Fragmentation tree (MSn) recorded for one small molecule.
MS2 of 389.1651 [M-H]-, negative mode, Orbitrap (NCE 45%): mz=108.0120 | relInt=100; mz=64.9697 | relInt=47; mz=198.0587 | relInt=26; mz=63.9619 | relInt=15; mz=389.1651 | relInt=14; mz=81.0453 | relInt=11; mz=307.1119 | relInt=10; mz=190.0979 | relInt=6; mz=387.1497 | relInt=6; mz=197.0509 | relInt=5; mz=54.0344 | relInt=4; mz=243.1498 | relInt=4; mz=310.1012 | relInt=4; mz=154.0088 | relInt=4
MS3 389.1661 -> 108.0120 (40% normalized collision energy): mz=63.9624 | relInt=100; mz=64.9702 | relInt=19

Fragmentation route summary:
C19H25N4O3S- -(C17H19N3O)-> C2H6NO2S-
FORMULA: C19H26N4O3S
SMILES: CCNS(=O)(=O)c1ccc(C)c(C(=O)N2CCCCC2c2ccnn2C)c1
